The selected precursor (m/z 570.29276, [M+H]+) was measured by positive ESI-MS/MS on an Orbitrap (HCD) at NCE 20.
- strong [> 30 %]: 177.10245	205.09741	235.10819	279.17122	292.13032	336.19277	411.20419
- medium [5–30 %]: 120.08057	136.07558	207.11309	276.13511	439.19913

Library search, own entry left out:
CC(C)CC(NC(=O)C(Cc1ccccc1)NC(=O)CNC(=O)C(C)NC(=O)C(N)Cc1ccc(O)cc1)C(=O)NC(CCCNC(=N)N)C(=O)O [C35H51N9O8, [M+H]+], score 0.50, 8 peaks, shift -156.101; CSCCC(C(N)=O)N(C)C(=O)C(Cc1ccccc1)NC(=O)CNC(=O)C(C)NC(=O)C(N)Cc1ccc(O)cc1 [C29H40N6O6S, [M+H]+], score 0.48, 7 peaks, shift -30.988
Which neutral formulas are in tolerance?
C29H39N5O7 (+0.9 ppm), C26H49Cl2F4NOS (+1.2 ppm), C24H49Cl2N7S2 (-2.3 ppm), C19H45FN5O11P (+3.1 ppm), C24H39F4N5O6 (+3.2 ppm); 155 CHNOPSFCl formulas within 5 ppm
Composition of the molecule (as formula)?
C29H39N5O7
Which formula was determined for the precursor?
C29H40N5O7+
Assign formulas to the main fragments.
411.20419 C22H27N4O4+, 292.13032 C14H18N3O4+, 279.17122 C15H23N2O3+, 235.10819 C12H15N2O3+, 205.09741 C11H13N2O2+
Motif-indicating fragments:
136.07558 = tyrosine immonium; 120.08057 = phenylalanine immonium
Name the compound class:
Organic acids and derivatives > Carboxylic acids and derivatives > Amino acids, peptides, and analogues
What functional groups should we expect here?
carboxylic acid; amide; phenol; primary amine; benzene ring
Best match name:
DADLE
Which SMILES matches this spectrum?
CC(C)CC(NC(=O)C(Cc1ccccc1)NC(=O)CNC(=O)C(C)NC(=O)C(N)Cc1ccc(O)cc1)C(=O)O
